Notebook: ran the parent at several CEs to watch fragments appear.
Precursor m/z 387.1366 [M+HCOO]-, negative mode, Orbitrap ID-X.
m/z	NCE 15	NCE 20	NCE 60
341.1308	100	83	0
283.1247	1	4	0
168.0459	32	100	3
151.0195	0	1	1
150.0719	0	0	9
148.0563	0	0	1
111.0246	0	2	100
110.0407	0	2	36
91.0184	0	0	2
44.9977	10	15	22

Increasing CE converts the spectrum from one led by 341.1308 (C19H18FN2O3-) to one led by 111.0246 (C6H4FO-).
Main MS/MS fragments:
341.1308 C19H18FN2O3-, 111.0246 C6H4FO-
Give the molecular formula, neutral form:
C19H19FN2O3
Molecular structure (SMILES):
O=C(COc1ccc(F)cc1)NC1CCC(=O)NC1c1ccccc1
